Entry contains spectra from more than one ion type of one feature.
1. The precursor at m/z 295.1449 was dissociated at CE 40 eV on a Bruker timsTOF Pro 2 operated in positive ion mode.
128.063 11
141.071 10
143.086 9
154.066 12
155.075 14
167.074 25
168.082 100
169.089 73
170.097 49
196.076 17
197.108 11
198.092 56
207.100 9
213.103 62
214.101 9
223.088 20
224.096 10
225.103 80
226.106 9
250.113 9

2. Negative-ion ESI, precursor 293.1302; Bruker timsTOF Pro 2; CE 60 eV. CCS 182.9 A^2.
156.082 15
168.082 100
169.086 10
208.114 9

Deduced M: 294.1376 from 295.1449 as [M+H]+, 294.1375 from 293.1302 as [M-H]-.
FORMULA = C18H18N2O2
FRAGMENTS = from the [M-H]- precursor, 168.082 C12H10N-; 156.082 C11H10N-
SMILES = Cc1cccc(-c2cncc(C(=O)NC3C4COCC43)c2)c1
NAME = 5-(3-methylphenyl)-N-[(1R,5S,6R)-3-oxabicyclo[3.1.0]hexan-6-yl]pyridine-3-carboxamide
